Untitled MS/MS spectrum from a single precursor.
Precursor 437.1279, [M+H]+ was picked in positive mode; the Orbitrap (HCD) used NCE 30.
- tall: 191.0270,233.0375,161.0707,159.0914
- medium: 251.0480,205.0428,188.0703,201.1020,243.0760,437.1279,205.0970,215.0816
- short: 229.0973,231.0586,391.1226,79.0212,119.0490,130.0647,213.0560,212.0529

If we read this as [M+H]+, the neutral should be 437.1279 - 1.0073 = 436.1206 Da.
Note: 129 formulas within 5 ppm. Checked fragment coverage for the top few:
C22H20N4O4S +0.2 ppm, 100%
C14H16N10O7 +0.6 ppm, 99%
C12H18F2N10O4S +1.1 ppm, 100%
C15H20N10O2S2 -1.3 ppm, 100%
In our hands C22H20N4O4S and C15H20N10O2S2 covered the product ions equally; we went with C22H20N4O4S (+0.2 ppm, RDBE 15).
With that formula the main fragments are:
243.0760 C13H11N2O3+, loss of C9H10N2OS
233.0375 C11H9N2O2S+, loss of C11H12N2O2
215.0816 C12H11N2O2+, loss of C10H10N2O2S
205.0970 C11H13N2O2+, loss of C11H8N2O2S
205.0428 C10H9N2OS+, loss of C12H12N2O3
201.1020 C12H13N2O+, loss of C10H8N2O3S
191.0270 C9H7N2OS+, loss of C13H14N2O3
188.0703 C11H10NO2+, loss of C11H11N3O2S
159.0914 C10H11N2+, loss of C12H10N2O4S; tryptophan immonium
Fragment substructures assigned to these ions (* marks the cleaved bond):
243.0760 *CC(=O)NC(Cc1c[nH]c2ccccc12)C(=O)O
233.0375 *C(=O)CCSc1nc(=O)c2ccccc2[nH]1
215.0816 *C(=O)NC(Cc1c[nH]c2ccccc12)C(*)=O
205.0970 *NC(Cc1c[nH]c2ccccc12)C(=O)O
Correct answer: O=C(CCSc1nc(=O)c2ccccc2[nH]1)NC(Cc1c[nH]c2ccccc12)C(=O)O with formula C22H20N4O4S
